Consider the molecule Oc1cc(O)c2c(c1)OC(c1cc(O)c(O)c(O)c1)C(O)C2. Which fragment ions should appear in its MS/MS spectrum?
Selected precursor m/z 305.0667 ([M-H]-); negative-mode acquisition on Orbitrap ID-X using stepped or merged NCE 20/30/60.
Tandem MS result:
**high (above 30% of base peak)** 125.0243 167.0349 179.0349 305.0652
**mid (5-30%)** 57.0342 109.0292 137.0243 139.0400 165.0192 219.0657 221.0448 261.0756
